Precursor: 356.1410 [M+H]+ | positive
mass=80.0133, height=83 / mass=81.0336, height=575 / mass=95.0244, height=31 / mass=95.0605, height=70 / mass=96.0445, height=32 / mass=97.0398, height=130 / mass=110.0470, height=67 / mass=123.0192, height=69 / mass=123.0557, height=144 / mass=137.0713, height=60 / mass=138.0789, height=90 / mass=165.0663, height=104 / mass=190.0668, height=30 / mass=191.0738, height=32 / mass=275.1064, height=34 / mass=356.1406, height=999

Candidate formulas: C14H21F4N3OS (-1.2 ppm), C19H18FN3O3 (+1.4 ppm), C14H22ClN7S (-2.4 ppm); 72 CHNOPSFCl formulas within 10 ppm
Suggest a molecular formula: C19H18FN3O3
Double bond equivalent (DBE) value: 12
Suggested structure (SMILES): CCCn1nc(C(=O)N(Cc2ccco2)c2ccccc2F)ccc1=O
Instrument: Bruker timsTOF Pro 2
Energy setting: stepped 20/40/60 eV
CCS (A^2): 180.6
